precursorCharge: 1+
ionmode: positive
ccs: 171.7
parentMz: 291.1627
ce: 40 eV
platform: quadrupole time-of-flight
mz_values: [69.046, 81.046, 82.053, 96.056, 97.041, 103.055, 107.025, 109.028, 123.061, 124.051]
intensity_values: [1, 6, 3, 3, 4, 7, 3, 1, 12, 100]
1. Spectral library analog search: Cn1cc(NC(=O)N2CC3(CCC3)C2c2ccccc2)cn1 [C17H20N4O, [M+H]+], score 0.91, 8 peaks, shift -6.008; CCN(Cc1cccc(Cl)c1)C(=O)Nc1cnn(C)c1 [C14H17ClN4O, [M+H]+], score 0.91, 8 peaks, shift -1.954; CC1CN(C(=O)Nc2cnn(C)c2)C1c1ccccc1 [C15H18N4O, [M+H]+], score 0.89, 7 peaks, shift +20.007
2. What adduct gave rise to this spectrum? [M+H]+
3. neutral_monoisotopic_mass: 290.1543
4. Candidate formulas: C14H26O4S (+0.8 ppm), C14H24ClFN2O (-2.4 ppm), C15H19FN4O (+3.9 ppm), C14H23FO5 (+8.5 ppm); 16 CHNOPSFCl formulas within 10 ppm
5. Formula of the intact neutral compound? C15H19FN4O
6. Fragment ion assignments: 124.051 C5H6N3O+, 123.061 C8H8F+, 82.053 C4H6N2+
7. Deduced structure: CCN(C(=O)Nc1cnn(C)c1)C(C)c1ccc(F)cc1
8. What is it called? 1-ethyl-1-[1-(4-fluorophenyl)ethyl]-3-(1-methyl-1H-pyrazol-4-yl)urea
